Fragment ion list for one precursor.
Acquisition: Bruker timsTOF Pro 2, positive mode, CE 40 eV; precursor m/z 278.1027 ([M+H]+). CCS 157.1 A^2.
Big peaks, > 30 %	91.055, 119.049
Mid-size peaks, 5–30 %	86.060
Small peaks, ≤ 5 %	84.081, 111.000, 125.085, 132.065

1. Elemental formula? C14H15NO5
2. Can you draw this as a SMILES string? O=C(O)C1CN(C(=O)C2COc3ccccc32)CCO1
